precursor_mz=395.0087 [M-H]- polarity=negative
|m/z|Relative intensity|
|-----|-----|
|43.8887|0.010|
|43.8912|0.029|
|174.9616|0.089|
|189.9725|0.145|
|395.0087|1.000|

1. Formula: C17H14ClFN2O2S2
2. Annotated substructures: sulfonamide; benzene ring; thiazole; aryl fluoride; aryl chloride
3. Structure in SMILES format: O=S(=O)(NCCc1csc(-c2ccc(F)cc2)n1)c1cccc(Cl)c1
4. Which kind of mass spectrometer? Orbitrap ID-X
5. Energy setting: NCE 20
